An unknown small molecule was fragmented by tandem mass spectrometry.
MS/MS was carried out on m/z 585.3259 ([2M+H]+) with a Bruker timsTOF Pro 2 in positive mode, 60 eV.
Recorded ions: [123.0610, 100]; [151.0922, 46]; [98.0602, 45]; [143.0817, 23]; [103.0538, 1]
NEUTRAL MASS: 292.1587
PRECURSOR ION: C32H43F2N4O4+
FRAGMENTS: 151.0922 C10H12F+, 143.0817 C6H11N2O2+, 123.0610 C8H8F+, 98.0602 C5H8NO+
FORMULA: C16H21FN2O2
RDBE: 7
GROUPS: amide; lactam; benzene ring; aryl fluoride
SMILES: c1cc(C)c(F)cc1C(CC)NC(=O)C1CCCC(=O)N1
